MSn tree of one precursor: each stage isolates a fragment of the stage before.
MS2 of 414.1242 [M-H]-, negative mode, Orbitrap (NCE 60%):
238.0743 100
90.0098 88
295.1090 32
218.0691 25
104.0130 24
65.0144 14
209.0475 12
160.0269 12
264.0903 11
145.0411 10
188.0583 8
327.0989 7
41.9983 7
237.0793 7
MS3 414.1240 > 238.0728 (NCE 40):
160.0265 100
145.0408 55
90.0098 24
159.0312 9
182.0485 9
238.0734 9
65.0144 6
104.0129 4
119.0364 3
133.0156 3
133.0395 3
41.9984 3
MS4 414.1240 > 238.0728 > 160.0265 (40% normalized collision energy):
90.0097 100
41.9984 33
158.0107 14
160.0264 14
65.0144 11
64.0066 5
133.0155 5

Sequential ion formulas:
C19H20N5O4S- -(C7H12O3S)-> C12H8N5O- -(C6H6)-> C6H2N5O-
So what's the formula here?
C19H21N5O4S
Translate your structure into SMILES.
N#Cc1c(N2CCOCC2)n[nH]c1NC(=O)c1ccc(S(=O)(=O)CC2CC2)cc1
